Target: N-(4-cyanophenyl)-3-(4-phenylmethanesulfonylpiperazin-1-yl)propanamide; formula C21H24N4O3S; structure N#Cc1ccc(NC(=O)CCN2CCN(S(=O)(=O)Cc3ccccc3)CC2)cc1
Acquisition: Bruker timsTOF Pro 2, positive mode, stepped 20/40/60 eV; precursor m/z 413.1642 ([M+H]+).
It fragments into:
<mzs>91.055 97.076 99.092 146.097 189.139 253.101 255.099 413.165</mzs>
<intensities>100 3 6 3 11 39 3 40</intensities>
Ion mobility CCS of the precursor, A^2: 210.5
